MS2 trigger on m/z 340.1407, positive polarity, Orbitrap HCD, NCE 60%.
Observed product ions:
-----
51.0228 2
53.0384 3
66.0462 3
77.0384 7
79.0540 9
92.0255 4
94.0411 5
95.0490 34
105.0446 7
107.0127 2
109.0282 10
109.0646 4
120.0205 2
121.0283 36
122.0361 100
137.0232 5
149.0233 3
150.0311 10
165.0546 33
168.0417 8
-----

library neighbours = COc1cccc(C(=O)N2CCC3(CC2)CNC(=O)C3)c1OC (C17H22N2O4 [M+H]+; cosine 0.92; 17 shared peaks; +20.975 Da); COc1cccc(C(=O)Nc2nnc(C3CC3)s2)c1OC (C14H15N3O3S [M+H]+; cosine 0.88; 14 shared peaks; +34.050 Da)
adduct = [M+H]+
formula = C17H17N5O3
fragments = 122.0361 C7H6O2+; 121.0283 C7H5O2+; 95.0490 C6H7O+
smiles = COc1cccc(C(=O)Nc2ccc(C)c(-n3cnnn3)c2)c1OC
